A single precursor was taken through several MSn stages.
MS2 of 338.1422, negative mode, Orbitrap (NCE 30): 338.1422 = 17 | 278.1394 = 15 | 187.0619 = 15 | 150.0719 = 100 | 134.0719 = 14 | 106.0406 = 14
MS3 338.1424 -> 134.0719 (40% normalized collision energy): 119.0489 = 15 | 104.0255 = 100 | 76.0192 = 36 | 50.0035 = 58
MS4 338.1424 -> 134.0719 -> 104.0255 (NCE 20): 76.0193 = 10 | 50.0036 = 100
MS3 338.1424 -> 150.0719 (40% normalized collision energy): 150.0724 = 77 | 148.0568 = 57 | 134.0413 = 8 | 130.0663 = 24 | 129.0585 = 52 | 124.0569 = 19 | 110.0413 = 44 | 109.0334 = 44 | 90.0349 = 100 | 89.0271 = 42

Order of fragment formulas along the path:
C18H17FN5O- -(C9H8N4O)-> C9H9FN-
1. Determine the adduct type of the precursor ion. [M-H]-
2. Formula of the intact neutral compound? C18H18FN5O
3. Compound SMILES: Cn1cc(-c2nn(C)cc2C(=O)Nc2ccc(F)c(C3CC3)c2)cn1
